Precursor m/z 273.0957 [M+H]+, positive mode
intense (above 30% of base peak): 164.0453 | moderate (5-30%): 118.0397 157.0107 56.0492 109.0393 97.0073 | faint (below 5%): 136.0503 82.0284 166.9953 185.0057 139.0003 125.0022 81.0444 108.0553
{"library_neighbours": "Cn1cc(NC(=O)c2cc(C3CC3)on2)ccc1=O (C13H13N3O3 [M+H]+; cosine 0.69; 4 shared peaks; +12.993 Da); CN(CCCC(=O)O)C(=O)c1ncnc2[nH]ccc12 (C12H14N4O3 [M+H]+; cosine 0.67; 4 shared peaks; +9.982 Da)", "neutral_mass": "272.0885", "formula": "C11H11F3N4O", "precursor_ion": "C11H12F3N4O+", "smiles": "CCN(CC(F)(F)F)C(=O)c1cn2cccnc2n1", "instrument": "Orbitrap ID-X", "collision_energy": "NCE 60%"}
